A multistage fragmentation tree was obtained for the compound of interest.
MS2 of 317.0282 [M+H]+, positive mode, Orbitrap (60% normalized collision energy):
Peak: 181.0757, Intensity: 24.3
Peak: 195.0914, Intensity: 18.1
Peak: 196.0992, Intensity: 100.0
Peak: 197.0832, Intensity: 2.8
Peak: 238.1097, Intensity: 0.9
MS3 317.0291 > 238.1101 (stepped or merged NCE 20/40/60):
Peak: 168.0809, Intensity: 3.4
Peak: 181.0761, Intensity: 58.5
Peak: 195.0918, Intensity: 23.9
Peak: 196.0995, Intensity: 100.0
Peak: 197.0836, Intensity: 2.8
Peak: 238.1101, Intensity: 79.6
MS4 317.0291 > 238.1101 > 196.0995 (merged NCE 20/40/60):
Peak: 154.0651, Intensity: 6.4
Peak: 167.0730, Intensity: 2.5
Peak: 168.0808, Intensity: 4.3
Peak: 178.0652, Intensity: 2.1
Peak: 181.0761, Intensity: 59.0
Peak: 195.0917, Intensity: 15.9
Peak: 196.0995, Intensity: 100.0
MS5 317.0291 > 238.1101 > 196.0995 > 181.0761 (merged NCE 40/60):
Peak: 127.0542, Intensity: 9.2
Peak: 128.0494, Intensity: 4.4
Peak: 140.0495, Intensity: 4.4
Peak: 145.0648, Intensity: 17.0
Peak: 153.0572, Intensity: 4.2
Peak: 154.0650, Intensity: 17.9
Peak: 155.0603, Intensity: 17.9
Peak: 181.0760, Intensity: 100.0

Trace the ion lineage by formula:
C15H14BrN2O+ -(Br)-> C15H14N2O+ -(C2H2O)-> C13H12N2+ -(CH3)-> C12H9N2+
Question: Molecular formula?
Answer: C15H13BrN2O
Question: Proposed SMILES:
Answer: O=C(C)Nc1ccc2c(c1)c1cc(Br)ccc1n2C
